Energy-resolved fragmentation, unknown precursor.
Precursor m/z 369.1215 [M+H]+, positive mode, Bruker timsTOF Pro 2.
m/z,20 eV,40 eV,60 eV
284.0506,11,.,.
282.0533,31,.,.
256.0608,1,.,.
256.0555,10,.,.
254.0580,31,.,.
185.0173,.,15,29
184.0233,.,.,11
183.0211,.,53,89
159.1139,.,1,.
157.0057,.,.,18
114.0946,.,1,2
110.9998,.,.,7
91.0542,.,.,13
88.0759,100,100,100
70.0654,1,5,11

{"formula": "C17H21ClN2O5", "smiles": "CC(NC(=O)Cc1cc(Cl)c2c(c1)OCCO2)C(=O)N1CCOCC1"}
